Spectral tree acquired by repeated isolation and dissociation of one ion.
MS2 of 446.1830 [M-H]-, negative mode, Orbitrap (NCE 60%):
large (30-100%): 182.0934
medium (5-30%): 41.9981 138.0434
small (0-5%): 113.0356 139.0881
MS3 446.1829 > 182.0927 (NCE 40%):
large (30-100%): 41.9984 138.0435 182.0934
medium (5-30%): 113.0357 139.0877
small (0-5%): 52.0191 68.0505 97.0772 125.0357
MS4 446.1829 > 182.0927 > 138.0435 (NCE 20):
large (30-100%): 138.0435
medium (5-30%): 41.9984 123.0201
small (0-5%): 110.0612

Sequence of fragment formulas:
C24H24N5O4- -(C16H12N2O2)-> C8H12N3O2- -(C2H6N)-> C6H6N2O2-
{"formula": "C24H25N5O4", "smiles": "CN1C(=O)NC2(CCN(C(=O)Nc3cccc(C(=O)N4CCc5ccccc54)c3)CC2)C1=O"}
